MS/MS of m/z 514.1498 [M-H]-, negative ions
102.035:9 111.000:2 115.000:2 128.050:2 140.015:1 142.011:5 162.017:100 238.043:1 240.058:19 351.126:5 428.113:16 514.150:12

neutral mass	515.1587
formula	C27H25ClF3N3O2
fragments	351.126 C21H20ClN2O-, 162.017 C6H3F3NO-, 102.035 C7H4N-
rdbe	15
groups	amide; nitrile; benzene ring; pyridine; trifluoromethyl; aryl chloride
smiles	CC(NC(=O)C(C)(C)Oc1ccc(C(F)(F)F)cn1)C(Cc1ccc(Cl)cc1)c1cccc(C#N)c1
instrument	Orbitrap ID-X
collision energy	stepped or merged NCE 15/20/60
